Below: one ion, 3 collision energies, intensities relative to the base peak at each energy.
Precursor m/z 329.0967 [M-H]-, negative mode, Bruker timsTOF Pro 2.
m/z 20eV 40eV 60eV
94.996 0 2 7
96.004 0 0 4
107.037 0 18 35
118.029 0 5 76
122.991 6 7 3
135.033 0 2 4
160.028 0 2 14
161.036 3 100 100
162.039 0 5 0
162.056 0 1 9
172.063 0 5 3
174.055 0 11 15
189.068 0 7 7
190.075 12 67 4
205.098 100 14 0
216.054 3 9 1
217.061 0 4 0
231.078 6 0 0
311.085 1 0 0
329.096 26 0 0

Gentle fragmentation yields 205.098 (C11H13N2O2-) as the main ion, while stronger fragmentation makes 161.036 (C8H5N2O2-) the main ion.
- What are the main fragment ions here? 205.098 C11H13N2O2-, 190.075 C10H10N2O2-, 174.055 C10H8NO2-, 161.036 C8H5N2O2-, 118.029 C7H4NO-
- Molecular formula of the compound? C17H18N2O3S
- Identify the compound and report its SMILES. COc1ccc(NC(=O)Cc2cccs2)c(C(=O)NC2CC2)c1
